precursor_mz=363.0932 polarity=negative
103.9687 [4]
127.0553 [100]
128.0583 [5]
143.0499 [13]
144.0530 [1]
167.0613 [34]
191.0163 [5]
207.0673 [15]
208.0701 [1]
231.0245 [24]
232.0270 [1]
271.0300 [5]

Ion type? [M-H]-. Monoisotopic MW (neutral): 364.0994. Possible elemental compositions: C14H11F3N8O (-0.9 ppm), C19H16N4O2S (+3.0 ppm), C9H22FN4O6PS (+6.3 ppm), C10H26Cl2N6S2 (-9.0 ppm), C16H18Cl2N6 (+9.5 ppm); 129 CHNOPSFCl formulas within 10 ppm. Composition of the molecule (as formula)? C19H16N4O2S. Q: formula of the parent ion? C19H15N4O2S-. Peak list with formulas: 271.0300 C12H7N4O2S-, 191.0163 C10H7O2S-, 127.0553 C10H7-. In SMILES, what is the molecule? O=S(=O)(Nc1nncn1Cc1ccccc1)c1cccc2ccccc12. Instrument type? Bruker timsTOF Pro 2. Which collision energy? 60 eV. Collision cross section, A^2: 186.1.
